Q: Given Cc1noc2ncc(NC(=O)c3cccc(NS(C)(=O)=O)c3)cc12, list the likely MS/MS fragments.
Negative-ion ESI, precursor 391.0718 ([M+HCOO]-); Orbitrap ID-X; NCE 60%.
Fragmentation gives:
41.9981: 150 <CNO->, 91.0424: 218 <C6H5N->, 160.0149: 1000 <C7H2N3O2->, 208.0513: 416 <C12H6N3O->, 224.0463: 438, 238.0620: 370 <C13H8N3O2->, 251.0573: 337 <C13H7N4O2->, 267.0887: 134 <C14H11N4O2->
